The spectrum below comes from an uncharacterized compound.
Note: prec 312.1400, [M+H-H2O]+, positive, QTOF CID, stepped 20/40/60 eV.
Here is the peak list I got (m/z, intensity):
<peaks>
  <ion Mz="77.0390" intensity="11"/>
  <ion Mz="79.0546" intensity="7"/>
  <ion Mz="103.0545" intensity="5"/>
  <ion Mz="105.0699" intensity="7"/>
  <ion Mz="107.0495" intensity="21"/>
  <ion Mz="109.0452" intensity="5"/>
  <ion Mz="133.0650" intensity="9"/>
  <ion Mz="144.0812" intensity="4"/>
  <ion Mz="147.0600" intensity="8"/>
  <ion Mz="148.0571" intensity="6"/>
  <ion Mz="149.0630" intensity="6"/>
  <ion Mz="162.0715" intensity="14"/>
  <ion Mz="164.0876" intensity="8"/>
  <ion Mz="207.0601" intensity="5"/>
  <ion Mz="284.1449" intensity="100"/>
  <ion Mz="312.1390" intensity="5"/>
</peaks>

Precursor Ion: C19H19FNO2+
Fragments: 284.1449 C18H19FNO+, 164.0876 C10H11FN+, 162.0715 C10H9FN+, 133.0650 C9H9O+, 107.0495 C7H7O+, 105.0699 C8H9+, 79.0546 C6H7+, 77.0390 C6H5+
Neutral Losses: CO (carbon monoxide) to 284.1449
Diagnostic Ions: 109.0452 = fluorobenzyl; 77.0390 = phenyl
Formula: C19H20FNO3
Groups: amide, alcohol, benzene ring, aryl fluoride
Smiles: O(c1cccc(CO)c1)C(C)C(=O)NC1(c2ccc(F)cc2)CC1
Name: N-[1-(4-fluorophenyl)cyclopropyl]-2-[3-(hydroxymethyl)phenoxy]propanamide
